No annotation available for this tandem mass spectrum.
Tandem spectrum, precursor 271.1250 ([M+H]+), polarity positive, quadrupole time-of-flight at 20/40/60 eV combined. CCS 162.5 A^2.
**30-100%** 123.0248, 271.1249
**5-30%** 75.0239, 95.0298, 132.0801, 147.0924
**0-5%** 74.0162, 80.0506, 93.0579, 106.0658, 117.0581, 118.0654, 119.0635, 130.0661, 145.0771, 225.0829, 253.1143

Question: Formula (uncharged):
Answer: C16H15FN2O
Question: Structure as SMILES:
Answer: c1cncc(C2CCCN2C(=O)c2ccccc2F)c1
